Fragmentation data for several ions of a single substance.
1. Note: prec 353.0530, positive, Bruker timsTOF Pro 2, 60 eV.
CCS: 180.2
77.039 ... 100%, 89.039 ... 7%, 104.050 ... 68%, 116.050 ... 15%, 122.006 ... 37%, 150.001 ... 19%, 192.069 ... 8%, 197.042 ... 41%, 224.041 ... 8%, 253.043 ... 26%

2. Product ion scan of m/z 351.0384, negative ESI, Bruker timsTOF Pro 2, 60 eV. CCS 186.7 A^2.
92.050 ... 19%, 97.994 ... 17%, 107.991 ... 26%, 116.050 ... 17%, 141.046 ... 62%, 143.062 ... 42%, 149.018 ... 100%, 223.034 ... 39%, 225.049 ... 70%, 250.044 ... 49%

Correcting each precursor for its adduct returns 352.0457 from 353.0530 as [M+H]+, 352.0457 from 351.0384 as [M-H]-.
Question: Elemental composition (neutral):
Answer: C17H12N4OS2
Question: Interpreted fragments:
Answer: from the [M+H]+ precursor, 253.043 C14H9N2OS+, 224.041 C13H8N2S+, 77.039 C6H5+
Question: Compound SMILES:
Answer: O=C(Nc1nccs1)c1cn(-c2ccccc2)nc1-c1cccs1
Question: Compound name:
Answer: 1-phenyl-N-(1,3-thiazol-2-yl)-3-(thiophen-2-yl)-1H-pyrazole-4-carboxamide
